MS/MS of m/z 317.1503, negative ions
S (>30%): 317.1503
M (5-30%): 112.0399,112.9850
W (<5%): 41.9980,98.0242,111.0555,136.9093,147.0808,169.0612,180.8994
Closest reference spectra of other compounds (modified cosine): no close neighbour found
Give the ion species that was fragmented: [M-H]-
Composition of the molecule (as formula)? C17H22N2O4
Main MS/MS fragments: 169.0612 C7H9N2O3-; 147.0808 C10H11O-; 112.0399 C5H6NO2-; 111.0555 C5H7N2O-; 98.0242 C4H4NO2-; 41.9980 CNO-
Structure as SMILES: CC(O)(CCc1ccccc1)CNC(=O)CN1C(=O)CCC1=O
Which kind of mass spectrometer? Orbitrap ID-X
Collision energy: 20% (normalized)
